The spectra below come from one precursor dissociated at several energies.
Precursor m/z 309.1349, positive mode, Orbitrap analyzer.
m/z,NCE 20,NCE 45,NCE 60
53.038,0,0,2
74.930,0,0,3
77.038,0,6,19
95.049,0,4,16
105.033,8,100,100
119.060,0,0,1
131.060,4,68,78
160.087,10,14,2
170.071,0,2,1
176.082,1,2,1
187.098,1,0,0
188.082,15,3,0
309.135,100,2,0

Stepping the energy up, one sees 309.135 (C17H17N4O2+) lose its lead to 105.033 (C7H5O+).
1. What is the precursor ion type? [M+H]+
2. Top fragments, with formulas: 188.082 C10H10N3O+, 160.087 C9H10N3+, 131.060 C8H7N2+, 105.033 C7H5O+, 77.038 C6H5+
3. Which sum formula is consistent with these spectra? C17H16N4O2
4. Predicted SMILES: NC(=O)Cn1c(CNC(=O)c2ccccc2)nc2ccccc21
